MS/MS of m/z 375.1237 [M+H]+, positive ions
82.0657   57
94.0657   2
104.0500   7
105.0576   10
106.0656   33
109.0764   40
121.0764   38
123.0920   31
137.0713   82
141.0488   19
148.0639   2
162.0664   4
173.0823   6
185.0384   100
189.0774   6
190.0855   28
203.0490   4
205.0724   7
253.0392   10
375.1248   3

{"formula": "C16H18N6O3S", "fragments": "253.0392 C9H9N4O3S+, 141.0488 C6H9N2S+, 123.0920 C7H11N2+, 121.0764 C7H9N2+, 109.0764 C6H9N2+, 106.0656 C7H8N+, 105.0576 C7H7N+, 104.0500 C7H6N+", "smiles": "n1cn(-c2cccc(NS(=O)(=O)c3cn4c(n3)CCCC4)c2C)c(=O)[nH]1", "instrument": "Bruker timsTOF Pro 2", "collision_energy": "40 eV", "ccs": "178.8"}
